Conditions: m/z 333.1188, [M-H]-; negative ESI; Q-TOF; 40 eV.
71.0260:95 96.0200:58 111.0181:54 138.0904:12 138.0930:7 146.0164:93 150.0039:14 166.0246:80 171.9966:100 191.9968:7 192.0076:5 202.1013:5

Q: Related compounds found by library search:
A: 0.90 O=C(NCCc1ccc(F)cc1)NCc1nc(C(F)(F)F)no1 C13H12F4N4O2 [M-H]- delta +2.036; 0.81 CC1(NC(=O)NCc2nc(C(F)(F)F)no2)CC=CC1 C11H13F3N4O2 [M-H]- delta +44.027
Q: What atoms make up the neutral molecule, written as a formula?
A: C13H17F3N4O3
Q: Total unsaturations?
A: 6
Q: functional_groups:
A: urea; trifluoromethyl
Q: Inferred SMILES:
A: O=C(NCc1nc(C(F)(F)F)no1)NC1CCC2(CC1)COC2
